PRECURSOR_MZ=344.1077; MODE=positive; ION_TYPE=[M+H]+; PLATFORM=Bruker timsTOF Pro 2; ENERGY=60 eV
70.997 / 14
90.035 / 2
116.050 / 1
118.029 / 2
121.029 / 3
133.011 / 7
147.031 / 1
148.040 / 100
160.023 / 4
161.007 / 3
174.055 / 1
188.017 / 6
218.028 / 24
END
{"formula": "C17H17N3O3S", "groups": "amide; nitrile; benzene ring; thiazole", "smiles": "CC(CC#N)N(C)C(=O)Cc1csc(-c2ccc3c(c2)OCO3)n1"}
